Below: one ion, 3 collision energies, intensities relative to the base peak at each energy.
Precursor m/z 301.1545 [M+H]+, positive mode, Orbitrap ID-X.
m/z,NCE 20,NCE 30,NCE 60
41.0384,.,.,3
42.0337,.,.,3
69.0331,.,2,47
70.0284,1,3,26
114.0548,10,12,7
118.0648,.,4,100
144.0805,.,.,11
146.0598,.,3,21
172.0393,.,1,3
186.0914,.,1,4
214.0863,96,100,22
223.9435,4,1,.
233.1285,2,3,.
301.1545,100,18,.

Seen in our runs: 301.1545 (C17H21N2O3+) tops the low-energy scan, 118.0648 (C8H8N+) tops the high-energy scan.
1. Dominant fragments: 214.0863 C13H12NO2+; 146.0598 C9H8NO+; 144.0805 C10H10N+; 118.0648 C8H8N+; 114.0548 C5H8NO2+; 70.0284 C3H4NO+; 69.0331 C4H5O+
2. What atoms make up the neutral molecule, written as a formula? C17H20N2O3
3. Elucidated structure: c1cc(C(=O)N2CCOCC2)c2c(c1)N(C(=O)C1CC1)CC2
